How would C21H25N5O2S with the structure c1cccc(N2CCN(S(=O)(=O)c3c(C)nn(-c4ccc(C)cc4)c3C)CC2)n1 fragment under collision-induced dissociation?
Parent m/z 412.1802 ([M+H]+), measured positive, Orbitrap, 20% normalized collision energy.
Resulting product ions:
INTENSE [>30%]: 412.180 [C21H26N5O2S+]
MODERATE [5-30%]: 95.060 [C5H7N2+] 162.103 [C9H12N3+] 226.065 249.070 [C12H13N2O2S+]
FAINT [<5%]: 163.111 [C9H13N3+]
